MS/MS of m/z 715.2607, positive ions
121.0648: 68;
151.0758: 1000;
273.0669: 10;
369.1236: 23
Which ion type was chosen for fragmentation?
[2M+Na]+
MolecularFormula:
C18H22N2O3S
Which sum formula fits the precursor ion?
C36H44N4NaO6S2+
Exercise: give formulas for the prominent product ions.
151.0758 C9H11O2+; 121.0648 C8H9O+
Annotation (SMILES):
COc1ccc(CN(C(=O)CC2CCC2)c2nccs2)c(OC)c1
MS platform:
Bruker timsTOF Pro 2
Collision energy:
60 eV
CCS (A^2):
266.9
